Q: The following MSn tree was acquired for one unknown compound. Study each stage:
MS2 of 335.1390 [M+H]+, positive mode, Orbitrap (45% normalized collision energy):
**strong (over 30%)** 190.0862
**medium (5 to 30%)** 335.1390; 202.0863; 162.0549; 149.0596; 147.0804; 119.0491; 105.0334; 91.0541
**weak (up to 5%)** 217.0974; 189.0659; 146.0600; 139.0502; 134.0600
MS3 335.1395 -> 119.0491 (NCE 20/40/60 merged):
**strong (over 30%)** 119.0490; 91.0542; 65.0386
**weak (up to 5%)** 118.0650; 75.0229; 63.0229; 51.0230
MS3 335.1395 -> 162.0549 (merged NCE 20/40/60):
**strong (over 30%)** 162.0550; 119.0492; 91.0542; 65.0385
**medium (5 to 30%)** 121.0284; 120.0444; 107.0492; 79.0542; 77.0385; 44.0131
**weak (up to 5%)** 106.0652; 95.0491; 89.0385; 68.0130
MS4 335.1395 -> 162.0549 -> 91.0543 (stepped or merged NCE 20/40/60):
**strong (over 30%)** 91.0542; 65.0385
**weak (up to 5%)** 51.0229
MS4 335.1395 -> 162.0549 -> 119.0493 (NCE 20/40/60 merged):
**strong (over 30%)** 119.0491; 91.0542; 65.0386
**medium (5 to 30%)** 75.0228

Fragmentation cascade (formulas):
C20H19N2O3+ -(C12H12N2O2)-> C8H7O+
formula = C20H18N2O3
smiles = CCOc1ccc(-c2cc(=O)n(CC(=O)c3ccccc3)cn2)cc1
